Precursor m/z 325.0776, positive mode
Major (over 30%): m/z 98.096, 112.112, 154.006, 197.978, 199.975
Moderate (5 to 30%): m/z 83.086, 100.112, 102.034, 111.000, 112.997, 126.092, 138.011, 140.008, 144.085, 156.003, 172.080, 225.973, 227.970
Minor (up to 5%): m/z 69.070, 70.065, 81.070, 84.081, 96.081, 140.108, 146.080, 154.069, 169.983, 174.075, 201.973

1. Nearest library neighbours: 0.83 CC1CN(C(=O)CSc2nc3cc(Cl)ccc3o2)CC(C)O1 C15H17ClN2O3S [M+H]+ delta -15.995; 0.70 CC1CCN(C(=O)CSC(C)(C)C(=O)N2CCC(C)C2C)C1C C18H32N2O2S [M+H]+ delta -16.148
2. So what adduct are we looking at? [M+H]+
3. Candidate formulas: C15H17ClN2O2S (+1.2 ppm), C10H12ClF3N6O (-3.1 ppm), C12H21Cl2F3S (+3.1 ppm); 90 CHNOPSFCl formulas within 10 ppm
4. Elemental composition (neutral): C15H17ClN2O2S
5. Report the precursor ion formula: C15H18ClN2O2S+
6. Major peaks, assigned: 197.978 C8H5ClNOS+; 112.112 C7H14N+; 98.096 C6H12N+
7. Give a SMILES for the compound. c12ccc(Cl)cc1nc(SCC(=O)N1CCCC(C)C1)o2
8. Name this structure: 2-[(5-chloro-1,3-benzoxazol-2-yl)sulfanyl]-1-(3-methylpiperidin-1-yl)ethan-1-one
9. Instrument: Bruker timsTOF Pro 2
10. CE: 40 eV
11. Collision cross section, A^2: 174.4
